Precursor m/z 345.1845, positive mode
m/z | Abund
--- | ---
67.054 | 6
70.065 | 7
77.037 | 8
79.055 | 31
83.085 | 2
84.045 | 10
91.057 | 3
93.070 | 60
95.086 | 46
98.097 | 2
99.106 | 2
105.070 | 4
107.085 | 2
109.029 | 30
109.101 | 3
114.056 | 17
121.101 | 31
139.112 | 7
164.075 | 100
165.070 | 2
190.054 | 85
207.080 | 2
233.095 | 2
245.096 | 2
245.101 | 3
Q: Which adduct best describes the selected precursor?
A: [M+H]+
Q: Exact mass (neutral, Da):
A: 344.1770
Q: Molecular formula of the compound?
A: C16H28N2O4S
Q: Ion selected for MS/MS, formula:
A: C16H29N2O4S+
Q: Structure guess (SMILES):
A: CC1CN(C(=O)NC2CCOC3(CCCC3)C2)CC(C)S1(=O)=O
Q: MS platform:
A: Bruker timsTOF Pro 2
Q: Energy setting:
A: 40 eV
Q: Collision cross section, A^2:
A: 180.9
